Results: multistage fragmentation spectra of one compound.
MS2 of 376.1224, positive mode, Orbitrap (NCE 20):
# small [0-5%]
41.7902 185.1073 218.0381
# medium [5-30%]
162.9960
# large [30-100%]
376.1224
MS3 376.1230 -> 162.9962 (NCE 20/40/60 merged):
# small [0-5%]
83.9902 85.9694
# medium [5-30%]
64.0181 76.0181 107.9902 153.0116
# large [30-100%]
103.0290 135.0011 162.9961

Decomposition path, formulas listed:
C20H18N5OS+ -(C13H15N3)-> C7H3N2OS+
Question: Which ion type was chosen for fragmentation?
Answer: [M+H]+
Question: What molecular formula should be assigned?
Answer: C20H17N5OS
Question: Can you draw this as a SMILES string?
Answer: O=C(c1ccc2nsnc2c1)N1CC(n2c(C3CC3)nc3ccccc32)C1
